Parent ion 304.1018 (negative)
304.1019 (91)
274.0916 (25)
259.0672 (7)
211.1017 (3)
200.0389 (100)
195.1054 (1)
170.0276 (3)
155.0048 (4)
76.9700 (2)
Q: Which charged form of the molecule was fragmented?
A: [M-H]-
Q: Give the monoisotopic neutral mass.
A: 305.1086
Q: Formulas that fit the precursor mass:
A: C16H19NO3S (+1.7 ppm), C13H20FNO4S (-2.1 ppm), C13H17F2NO5 (+5.2 ppm), C16H16FNO4 (+9.0 ppm); 37 CHNOPSFCl formulas within 10 ppm
Q: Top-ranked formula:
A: C16H19NO3S
Q: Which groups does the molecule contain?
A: sulfone, alcohol, aniline nitrogen, benzene ring
Q: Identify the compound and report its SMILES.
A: Cc1ccccc1CNc1ccc(S(=O)(=O)CCO)cc1
Q: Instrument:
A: Bruker timsTOF Pro 2
Q: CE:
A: 20 eV
Q: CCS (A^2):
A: 175.5
